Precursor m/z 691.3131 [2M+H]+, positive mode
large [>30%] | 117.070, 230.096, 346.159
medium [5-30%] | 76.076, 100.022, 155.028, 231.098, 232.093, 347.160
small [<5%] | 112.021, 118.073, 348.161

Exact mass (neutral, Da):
345.1511
Candidate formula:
C18H23N3O2S
Q: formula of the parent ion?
C36H47N6O4S2+
Peak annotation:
230.096 C9H16N3O2S+, 155.028 C6H7N2OS+, 117.070 C9H9+, 100.022 C4H6NS+, 76.076 C3H10NO+
Can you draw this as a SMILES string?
Cc1ncc(CNC(=O)N(CCCO)C2CCc3ccccc32)s1
Instrument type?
Bruker timsTOF Pro 2
Collision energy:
stepped 20/40/60 eV
CCS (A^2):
258.4
